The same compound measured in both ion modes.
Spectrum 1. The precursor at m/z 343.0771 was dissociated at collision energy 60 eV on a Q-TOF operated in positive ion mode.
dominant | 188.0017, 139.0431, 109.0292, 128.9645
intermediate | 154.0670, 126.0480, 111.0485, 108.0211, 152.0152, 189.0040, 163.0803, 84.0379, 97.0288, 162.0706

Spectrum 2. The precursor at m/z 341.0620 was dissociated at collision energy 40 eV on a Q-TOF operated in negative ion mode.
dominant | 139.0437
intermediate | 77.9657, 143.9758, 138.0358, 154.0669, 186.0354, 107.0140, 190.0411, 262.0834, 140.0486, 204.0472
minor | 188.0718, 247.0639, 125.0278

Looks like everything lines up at 342.0698 from 343.0771 as [M+H]+, 342.0693 from 341.0620 as [M-H]- neutral.
What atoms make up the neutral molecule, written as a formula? C14H15FN2O5S
Annotated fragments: from the [M+H]+ precursor, 188.0017 C6H6NO4S+; 154.0670 C8H9FNO+; 128.9645 C4HO3S+; 126.0480 C7H7FO+; 108.0211 C6H4O2+
Propose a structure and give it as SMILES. COc1ccc(N(C)C(=O)c2cc(S(N)(=O)=O)oc2C)cc1F
Proper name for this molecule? N-(3-fluoro-4-methoxyphenyl)-N,2-dimethyl-5-sulfamoylfuran-3-carboxamide
